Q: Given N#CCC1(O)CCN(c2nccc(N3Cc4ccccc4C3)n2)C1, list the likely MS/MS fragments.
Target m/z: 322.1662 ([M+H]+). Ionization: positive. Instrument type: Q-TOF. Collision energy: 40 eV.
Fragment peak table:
[105.0710, 10], [106.0659, 6], [118.0653, 11], [147.0792, 8], [169.0770, 7], [196.0874, 26], [197.0950, 24], [225.1140, 61], [237.1134, 8], [239.1299, 6], [246.1043, 9], [247.1110, 7], [248.1174, 6], [263.1296, 80], [277.1461, 17], [281.1405, 51], [294.1364, 7], [302.1405, 7], [304.1564, 56], [322.1674, 100]
